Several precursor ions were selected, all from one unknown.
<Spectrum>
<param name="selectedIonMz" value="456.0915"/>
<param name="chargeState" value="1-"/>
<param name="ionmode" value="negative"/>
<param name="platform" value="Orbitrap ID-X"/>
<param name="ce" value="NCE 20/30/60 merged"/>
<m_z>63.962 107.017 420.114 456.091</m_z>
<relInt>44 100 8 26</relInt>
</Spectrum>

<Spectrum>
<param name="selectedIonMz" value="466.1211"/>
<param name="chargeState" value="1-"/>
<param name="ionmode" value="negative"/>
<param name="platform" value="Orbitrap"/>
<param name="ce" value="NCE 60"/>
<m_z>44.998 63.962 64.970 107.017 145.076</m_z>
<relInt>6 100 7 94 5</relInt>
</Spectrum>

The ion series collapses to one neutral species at 421.1221 from 456.0915 as [M+Cl]-; 421.1229 from 466.1211 as [M+HCOO]-.
Question: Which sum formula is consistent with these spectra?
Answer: C20H24ClN3O3S
Question: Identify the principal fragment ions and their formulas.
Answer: from the [M+Cl]- precursor, 420.114 C20H23ClN3O3S-; 107.017 C3H7O2S-; 63.962 O2S-
Question: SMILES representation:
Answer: CCCS(=O)(=O)N1CCCc2cc(NC(=O)NCc3ccc(Cl)cc3)ccc21
